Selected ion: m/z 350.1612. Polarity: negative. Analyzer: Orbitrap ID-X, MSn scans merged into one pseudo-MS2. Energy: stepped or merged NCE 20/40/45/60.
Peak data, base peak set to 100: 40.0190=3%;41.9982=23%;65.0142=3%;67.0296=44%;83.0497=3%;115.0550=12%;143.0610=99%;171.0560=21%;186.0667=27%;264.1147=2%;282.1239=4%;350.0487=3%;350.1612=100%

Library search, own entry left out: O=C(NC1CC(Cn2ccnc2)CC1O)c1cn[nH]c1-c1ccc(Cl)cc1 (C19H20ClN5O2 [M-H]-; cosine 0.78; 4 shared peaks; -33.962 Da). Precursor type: [M-H]-. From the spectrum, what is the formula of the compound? C19H21N5O2. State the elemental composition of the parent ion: C19H20N5O2-. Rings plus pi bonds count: 12. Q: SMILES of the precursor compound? O=C(NC1CC(Cn2cccn2)CC1O)c1cccc(-c2ccn[nH]2)c1.
